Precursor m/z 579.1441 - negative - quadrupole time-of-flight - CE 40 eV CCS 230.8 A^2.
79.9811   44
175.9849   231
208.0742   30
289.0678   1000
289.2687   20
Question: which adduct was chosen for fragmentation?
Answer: [2M-H]-
Question: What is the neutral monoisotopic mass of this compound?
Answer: 290.0759
Question: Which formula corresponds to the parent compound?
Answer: C11H18N2O3S2
Question: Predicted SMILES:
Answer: CC(C)CC(=O)NCCc1ccc(S(N)(=O)=O)s1
